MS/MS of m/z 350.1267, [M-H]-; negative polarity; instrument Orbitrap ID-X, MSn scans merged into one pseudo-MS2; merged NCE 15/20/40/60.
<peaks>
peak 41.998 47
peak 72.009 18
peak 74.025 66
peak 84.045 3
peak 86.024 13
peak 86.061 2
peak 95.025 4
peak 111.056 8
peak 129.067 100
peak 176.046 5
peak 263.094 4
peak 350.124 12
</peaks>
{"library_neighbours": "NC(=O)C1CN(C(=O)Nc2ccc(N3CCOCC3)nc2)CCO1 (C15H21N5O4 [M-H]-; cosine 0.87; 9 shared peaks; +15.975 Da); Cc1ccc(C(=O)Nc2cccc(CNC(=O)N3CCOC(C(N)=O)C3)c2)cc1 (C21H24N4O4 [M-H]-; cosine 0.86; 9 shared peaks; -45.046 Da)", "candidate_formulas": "C17H25Cl2F2N (+2.2 ppm), C17H22ClN3O3 (-2.8 ppm), C10H18F5N5O3 (+2.8 ppm); 34 CHNOPSFCl formulas within 5 ppm", "formula": "C17H22ClN3O3", "fragments": "263.094 C14H16ClN2O-, 129.067 C5H9N2O2-, 111.056 C5H7N2O-, 95.025 C4H3N2O-, 86.024 C3H4NO2-, 74.025 C2H4NO2-, 72.009 C2H2NO2-, 41.998 CNO-", "rdbe": "8", "smiles": "NC(=O)C1CN(C(=O)NCC2(c3ccc(Cl)cc3)CCC2)CCO1"}
